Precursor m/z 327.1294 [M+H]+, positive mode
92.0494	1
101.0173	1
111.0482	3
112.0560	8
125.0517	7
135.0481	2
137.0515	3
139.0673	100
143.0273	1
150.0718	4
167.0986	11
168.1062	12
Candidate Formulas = C9H14F4N8O (-1.7 ppm), C14H19FN4O2S (+2.6 ppm), C9H17F3N8S (-8.5 ppm); 55 CHNOPSFCl formulas within 10 ppm
Formula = C14H19FN4O2S
Fragments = 167.0986 C9H12FN2+, 150.0718 C9H9FN+, 139.0673 C7H8FN2+, 125.0517 C6H6FN2+, 112.0560 C6H7FN+
Name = N-[2-fluoro-6-(propylamino)phenyl]-1,2-dimethyl-1H-imidazole-4-sulfonamide
Smiles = CCCNc1cccc(F)c1NS(=O)(=O)c1cn(C)c(C)n1
Instrument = Bruker timsTOF Pro 2
Collision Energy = 40 eV
Ccs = 171.6
